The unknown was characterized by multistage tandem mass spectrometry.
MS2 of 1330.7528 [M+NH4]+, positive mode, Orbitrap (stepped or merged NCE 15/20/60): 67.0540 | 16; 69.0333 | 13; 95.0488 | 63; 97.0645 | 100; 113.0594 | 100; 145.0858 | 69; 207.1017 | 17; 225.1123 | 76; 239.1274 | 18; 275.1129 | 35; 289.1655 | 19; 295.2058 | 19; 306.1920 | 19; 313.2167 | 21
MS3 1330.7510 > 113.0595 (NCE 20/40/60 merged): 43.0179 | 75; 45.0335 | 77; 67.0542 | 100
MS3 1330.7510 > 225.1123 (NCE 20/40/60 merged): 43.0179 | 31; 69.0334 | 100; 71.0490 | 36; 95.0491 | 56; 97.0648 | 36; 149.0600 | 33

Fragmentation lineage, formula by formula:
C67H112NO25+ -(C61H103NO23)-> C6H9O2+
1. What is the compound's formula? C67H108O25
2. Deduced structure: CC=C(C)C(=O)OC1CC2C(CC=C3CC(OC4CC(OC)C(OC5CC(OC)C(OC6CC(OC)C(OC7CC(OC)C(OC8CC(OC)C(OC9OC(CO)C(O)C(O)C9O)C(C)O8)C(C)O7)C(C)O6)C(C)O5)C(C)O4)CCC32C)C2(O)CCC(C(C)=O)C12C
